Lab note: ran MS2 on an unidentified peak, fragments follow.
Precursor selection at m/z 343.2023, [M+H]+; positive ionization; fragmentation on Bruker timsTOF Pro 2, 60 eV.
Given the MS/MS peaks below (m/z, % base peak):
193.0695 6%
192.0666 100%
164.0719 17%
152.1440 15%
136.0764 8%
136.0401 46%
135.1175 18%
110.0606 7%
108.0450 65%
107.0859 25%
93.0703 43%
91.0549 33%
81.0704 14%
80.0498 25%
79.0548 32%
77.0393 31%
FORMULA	C20H26N2O3
SMILES	CCC(=O)Nc1ccc(O)c(C(=O)N2CC3CC4CC(C3)CC2C4)c1
